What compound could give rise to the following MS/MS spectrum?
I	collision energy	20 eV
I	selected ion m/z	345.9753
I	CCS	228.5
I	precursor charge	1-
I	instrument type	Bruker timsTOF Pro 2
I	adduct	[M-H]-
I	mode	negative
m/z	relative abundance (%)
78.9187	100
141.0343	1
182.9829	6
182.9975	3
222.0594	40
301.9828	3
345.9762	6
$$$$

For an [M-H]- ion, the uncharged species has mass 345.9753 + 1.0073 = 346.9826 Da.
Elemental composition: C12H14BrNO4S, -0.3 ppm, RDBE 6.
MS2 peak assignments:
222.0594 C11H12NO2S-, loss of CHBrO2
78.9187 Br-, loss of C12H13NO4S; bromide
Rough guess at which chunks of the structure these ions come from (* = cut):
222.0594 *CC1(NS(=O)(=O)c2ccc(C)cc2*)CC1
All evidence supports C12H14BrNO4S with the connectivity Cc1ccc(S(=O)(=O)NC2(CC(=O)O)CC2)c(Br)c1.
